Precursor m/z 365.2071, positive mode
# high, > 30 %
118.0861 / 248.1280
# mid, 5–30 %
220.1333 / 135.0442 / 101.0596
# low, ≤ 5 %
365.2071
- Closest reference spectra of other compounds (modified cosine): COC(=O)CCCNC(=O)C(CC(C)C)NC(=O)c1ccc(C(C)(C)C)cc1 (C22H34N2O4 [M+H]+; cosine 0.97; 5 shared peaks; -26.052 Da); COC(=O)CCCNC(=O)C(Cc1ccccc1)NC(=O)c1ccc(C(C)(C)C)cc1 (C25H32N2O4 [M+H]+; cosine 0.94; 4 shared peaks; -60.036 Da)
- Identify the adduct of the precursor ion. [M+H]+
- Formulas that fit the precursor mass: C19H28N2O5 (0.0 ppm), C15H24F4N6 (-0.1 ppm), C17H30F2N2O2S (+0.6 ppm), C22H33ClS (+1.9 ppm), C22H27F3O (-4.3 ppm); 22 CHNOPSFCl formulas within 5 ppm
- Proposed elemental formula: C19H28N2O5
- Assign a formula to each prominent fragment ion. 248.1280 C14H18NO3+; 220.1333 C13H18NO2+; 118.0861 C5H12NO2+
- Groups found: ester; amide; methoxy; benzene ring
- Predicted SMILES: C(C)(C)CC(NC(=O)c1ccc(OC)cc1)C(=O)NCCCC(=O)OC
- Instrument: Orbitrap ID-X
- CE: 15% (normalized)
